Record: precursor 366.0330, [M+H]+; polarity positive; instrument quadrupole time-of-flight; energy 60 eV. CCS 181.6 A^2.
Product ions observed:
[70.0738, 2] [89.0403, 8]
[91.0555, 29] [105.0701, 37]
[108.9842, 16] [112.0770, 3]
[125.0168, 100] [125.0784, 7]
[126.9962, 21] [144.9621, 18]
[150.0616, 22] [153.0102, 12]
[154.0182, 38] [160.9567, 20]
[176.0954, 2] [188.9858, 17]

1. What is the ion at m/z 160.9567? C6H3Cl2O+
2. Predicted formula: C14H17Cl2NO4S
3. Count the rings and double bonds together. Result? 6
4. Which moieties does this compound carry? amide; benzene ring; aryl chloride
5. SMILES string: CC(Oc1ccc(Cl)cc1Cl)C(=O)NC1CCS(=O)(=O)CC1
6. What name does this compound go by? 2-(2,4-dichlorophenoxy)-N-(1,1-dioxo-1lambda6-thian-4-yl)propanamide
